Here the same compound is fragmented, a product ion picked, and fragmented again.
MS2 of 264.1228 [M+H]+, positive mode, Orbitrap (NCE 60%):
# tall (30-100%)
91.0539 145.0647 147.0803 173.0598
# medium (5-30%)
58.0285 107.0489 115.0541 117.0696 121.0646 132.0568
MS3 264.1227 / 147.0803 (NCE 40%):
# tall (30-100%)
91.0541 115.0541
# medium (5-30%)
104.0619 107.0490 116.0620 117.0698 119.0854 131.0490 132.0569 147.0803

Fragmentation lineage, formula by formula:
C14H18NO4+, minus C4H7NO3 gives C10H11O+
Question: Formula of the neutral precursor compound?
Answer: C14H17NO4
Question: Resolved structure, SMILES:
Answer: COc1ccc(C2C(C(=O)O)CCC(=O)N2C)cc1
Question: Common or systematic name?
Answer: 2-(4-methoxyphenyl)-1-methyl-6-oxopiperidine-3-carboxylic acid
